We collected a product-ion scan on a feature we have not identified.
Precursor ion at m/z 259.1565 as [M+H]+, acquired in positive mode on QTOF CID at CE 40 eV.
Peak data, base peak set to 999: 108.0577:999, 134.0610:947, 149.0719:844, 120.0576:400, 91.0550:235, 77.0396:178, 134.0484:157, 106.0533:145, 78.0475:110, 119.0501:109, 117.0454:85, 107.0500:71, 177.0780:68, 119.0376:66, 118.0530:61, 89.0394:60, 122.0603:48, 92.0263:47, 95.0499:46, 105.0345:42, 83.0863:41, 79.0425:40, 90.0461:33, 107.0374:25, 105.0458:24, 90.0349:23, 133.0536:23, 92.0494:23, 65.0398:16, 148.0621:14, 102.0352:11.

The [M+H]+ assignment implies a neutral mass of 259.1565 - 1.0073 = 258.1492 Da.
10 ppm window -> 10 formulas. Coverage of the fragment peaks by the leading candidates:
C11H19FN4O2 +0.1 ppm, 43%
C12H23N2O2P -1.9 ppm, 50%
C6H20ClFN8 +3.4 ppm, 66%
C14H18N4O +4.5 ppm, 90%
C11H22N4OS -8.6 ppm, 41%
No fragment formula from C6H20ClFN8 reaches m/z 95.0499, yet C14H18N4O explains it as C6H7O+.
Note: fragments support C14H18N4O best. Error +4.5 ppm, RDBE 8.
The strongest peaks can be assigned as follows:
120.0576 C6H6N3+, loss of C8H13NO
108.0577 C5H6N3+, loss of C9H13NO
91.0550 C7H7+, loss of C7H12N4O
78.0475 C6H6+, loss of C8H13N4O
77.0396 C6H5+, loss of C8H14N4O; phenyl
Assign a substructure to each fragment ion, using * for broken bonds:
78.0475 *c1cccc(*)c1
77.0396 *c1cccc(*)c1
Conclusion: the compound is COc1cccc(-c2nnn(CC3CCCC3)n2)c1, formula C14H18N4O.
